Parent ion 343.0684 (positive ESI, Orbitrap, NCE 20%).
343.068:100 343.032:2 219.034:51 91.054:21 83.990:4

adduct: [M+H]+
formula: C16H14N4OS2
fragments: 219.034 C9H7N4OS+; 91.054 C7H7+
diagnostic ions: 91.054 = benzyl/tropylium
groups: thioether; benzene ring; furan
smiles: Cc1occc1-c1nn2c(CSCc3ccccc3)nnc2s1
